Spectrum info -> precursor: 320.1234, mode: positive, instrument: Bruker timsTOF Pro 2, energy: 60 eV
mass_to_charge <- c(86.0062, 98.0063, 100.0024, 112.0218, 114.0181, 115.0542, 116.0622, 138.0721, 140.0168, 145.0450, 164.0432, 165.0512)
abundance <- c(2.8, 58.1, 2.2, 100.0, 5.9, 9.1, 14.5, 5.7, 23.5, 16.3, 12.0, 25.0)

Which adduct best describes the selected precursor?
[M+H]+
What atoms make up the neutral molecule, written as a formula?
C16H18FN3OS
Top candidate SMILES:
O=C(CCc1nccs1)N1CCN(c2ccccc2F)CC1
